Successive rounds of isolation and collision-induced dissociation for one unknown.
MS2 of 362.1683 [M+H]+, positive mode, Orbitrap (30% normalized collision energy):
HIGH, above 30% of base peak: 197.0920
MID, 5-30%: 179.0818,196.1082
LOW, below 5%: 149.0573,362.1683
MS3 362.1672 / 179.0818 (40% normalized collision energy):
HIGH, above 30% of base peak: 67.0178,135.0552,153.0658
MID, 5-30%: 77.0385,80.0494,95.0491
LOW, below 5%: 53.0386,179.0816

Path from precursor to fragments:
C16H23F3N3O3+, minus C7H12F3NO gives C9H11N2O2+
Question: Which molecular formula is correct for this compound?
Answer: C16H22F3N3O3
Question: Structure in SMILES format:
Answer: CC1Cc2c(C(=O)NC3CCC(O)(C(F)(F)F)CC3)n[nH]c2C(C)O1
